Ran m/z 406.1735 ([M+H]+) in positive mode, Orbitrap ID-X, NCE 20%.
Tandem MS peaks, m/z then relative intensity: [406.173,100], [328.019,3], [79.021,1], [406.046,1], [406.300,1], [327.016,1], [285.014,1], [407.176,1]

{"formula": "C21H22F3N3O2", "rdbe": "11", "smiles": "COc1ccc(-c2c(C#N)c(N)nc3c2CCCCC3)cc1COCC(F)(F)F"}
